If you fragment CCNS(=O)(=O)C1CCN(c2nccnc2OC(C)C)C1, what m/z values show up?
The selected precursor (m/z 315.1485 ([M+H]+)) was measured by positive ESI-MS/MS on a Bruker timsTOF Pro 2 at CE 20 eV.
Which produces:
major, over 30%: 164.083 [C8H10N3O+] 273.102 [C10H17N4O3S+] 315.150 [C13H23N4O3S+] | moderate, 5 to 30%: 206.130 [C11H16N3O+] 228.045 [C8H10N3O3S+] | minor, up to 5%: 270.092 [C11H16N3O3S+]
Ion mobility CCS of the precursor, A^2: 169.8
